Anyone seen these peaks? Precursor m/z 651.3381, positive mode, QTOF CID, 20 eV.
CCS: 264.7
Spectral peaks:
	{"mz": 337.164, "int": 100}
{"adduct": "[2M+Na]+", "formula": "C17H22N4O2"}
